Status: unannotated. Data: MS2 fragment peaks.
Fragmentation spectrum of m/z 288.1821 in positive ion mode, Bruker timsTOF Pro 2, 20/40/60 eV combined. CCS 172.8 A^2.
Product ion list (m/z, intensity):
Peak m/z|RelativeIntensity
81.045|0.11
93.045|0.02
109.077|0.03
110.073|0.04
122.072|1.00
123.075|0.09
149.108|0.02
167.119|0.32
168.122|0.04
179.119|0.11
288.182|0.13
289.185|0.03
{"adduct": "[M+H]+", "neutral_mass": "287.1746", "precursor_ion": "C15H22N5O+", "fragments": "179.119 C10H15N2O+; 167.119 C9H15N2O+; 122.072 C6H8N3+; 110.073 C5H8N3+; 81.045 C4H5N2+", "formula": "C15H21N5O", "rdbe": "8", "groups": "aniline nitrogen, pyrazole, pyrimidine", "smiles": "CCn1cc(C2OCCC2CNc2ccnc(C)n2)cn1", "name": "rac-N-{[(2R,3S)-2-(1-ethyl-1H-pyrazol-4-yl)oxolan-3-yl]methyl}-2-methylpyrimidin-4-amine"}
